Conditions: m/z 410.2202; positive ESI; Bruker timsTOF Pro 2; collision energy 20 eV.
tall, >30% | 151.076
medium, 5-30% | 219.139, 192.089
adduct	[M+H]+
neutral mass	409.2114
formula	C22H27N5O3
fragments	219.139 C14H19O2+, 192.089 C8H10N5O+, 151.076 C9H11O2+
smiles	COc1cc(C(C)NC(=O)c2nc3nc(C)cc(C)n3n2)ccc1OC1CCCC1
